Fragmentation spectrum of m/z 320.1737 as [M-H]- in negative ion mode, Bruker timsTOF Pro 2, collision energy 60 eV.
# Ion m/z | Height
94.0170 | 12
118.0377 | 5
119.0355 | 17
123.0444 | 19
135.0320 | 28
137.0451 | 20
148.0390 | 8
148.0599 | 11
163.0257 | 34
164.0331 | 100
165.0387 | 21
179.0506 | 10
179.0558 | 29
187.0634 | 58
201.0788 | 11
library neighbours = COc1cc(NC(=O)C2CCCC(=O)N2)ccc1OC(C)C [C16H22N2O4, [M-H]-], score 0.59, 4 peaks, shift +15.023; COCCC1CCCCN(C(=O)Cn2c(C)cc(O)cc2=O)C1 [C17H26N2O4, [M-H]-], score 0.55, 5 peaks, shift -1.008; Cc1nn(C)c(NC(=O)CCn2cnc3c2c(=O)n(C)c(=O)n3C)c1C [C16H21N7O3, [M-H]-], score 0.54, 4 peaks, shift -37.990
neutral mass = 321.1801
formula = C15H23N5O3
fragments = 187.0634 C9H7N4O-, 179.0558 C7H7N4O2-, 123.0444 C7H7O2-
smiles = COc1ncnc(N(C)C)c1NC(=O)C1CCCN(C(C)=O)C1
